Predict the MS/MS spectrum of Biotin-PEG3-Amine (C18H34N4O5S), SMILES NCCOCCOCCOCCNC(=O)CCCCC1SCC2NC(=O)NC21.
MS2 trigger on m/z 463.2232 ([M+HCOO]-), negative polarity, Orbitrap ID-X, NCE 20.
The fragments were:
44.9978	295
371.2288	204
417.2168	999
